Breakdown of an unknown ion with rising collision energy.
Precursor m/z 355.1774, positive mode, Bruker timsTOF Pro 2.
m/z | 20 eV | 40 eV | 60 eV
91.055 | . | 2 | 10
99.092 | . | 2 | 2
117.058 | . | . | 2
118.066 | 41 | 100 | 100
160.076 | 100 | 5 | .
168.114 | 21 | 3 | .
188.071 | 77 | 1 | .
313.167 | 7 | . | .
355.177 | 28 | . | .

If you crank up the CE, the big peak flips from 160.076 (C10H10NO+) to 118.066 (C8H8N+).
Precursor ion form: [M+H]+
Label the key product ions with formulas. 188.071 C11H10NO2+; 168.114 C8H14N3O+; 160.076 C10H10NO+; 118.066 C8H8N+
Write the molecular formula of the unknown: C19H22N4O3
Please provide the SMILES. CC(=O)N1c2ccccc2CC1C(=O)N1CCN(Cc2ccon2)CC1
